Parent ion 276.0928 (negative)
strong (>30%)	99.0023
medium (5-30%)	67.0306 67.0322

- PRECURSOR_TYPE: [M-H]-
- If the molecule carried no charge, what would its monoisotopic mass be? 277.0997
- Formula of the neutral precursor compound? C12H15N5OS
- Assign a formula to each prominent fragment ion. 99.0023 C3H3N2S-
- Proposed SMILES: CN(C)c1ncccc1CNC(=O)Nc1nccs1
- Which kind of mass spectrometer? Bruker timsTOF Pro 2
- Collision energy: 40 eV
- CCS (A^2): 169.6
